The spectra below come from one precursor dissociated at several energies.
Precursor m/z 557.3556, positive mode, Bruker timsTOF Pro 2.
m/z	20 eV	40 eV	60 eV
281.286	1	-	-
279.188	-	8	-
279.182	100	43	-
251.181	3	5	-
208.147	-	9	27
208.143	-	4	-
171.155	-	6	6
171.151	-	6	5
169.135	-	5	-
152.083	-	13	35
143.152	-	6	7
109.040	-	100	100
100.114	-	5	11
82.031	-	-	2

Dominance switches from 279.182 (C14H23N4O2+) to 109.040 (C5H5N2O+) across the collision energy range.
{"adduct": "[2M+H]+", "fragments": "279.182 C14H23N4O2+; 152.083 C7H10N3O+; 109.040 C5H5N2O+", "formula": "C14H22N4O2", "smiles": "Cc1[nH]ncc1C(=O)N1CCN(CC(C)C)C(=O)C1C"}
